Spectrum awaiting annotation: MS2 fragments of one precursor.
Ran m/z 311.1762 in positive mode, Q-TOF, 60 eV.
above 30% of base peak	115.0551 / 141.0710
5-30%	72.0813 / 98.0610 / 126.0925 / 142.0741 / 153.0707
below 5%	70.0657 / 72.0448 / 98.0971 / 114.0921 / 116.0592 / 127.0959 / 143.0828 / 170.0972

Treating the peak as [M+H]+ leaves a neutral of 311.1762 - 1.0073 = 310.1689 Da.
10 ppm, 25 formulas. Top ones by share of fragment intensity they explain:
C10H24FN6O2P +2.2 ppm, 84%
C19H22N2O2 +2.6 ppm, 99%
C9H20F2N8O2 +3.9 ppm, 84%
C12H19FN8O +7.5 ppm, 93%
Alternative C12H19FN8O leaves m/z 143.0828 unexplained; C19H22N2O2 annotates it as C6H11N2O2+.
Highest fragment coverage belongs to C19H22N2O2, which deviates by +2.6 ppm and has RDBE 10.
Peak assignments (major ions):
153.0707 C12H9+, loss of C7H14N2O2
141.0710 C11H9+, loss of C8H14N2O2
126.0925 C7H12NO+, loss of C12H11NO
114.0921 C6H12NO+, loss of C13H11NO
98.0610 C5H8NO+, loss of C14H15NO
72.0813 C4H10N+, loss of C15H13NO2
Fragment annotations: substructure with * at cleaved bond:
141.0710 *Cc1ccc2ccccc2c1
126.0925 *CCC(=O)N1CCCC1
114.0921 *CC(=O)N1CCCC1
98.0610 *C(=O)N1CCCC1
Best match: O=C(Cc1ccc2ccccc2c1)NCCC(=O)N1CCCC1 [C19H22N2O2]
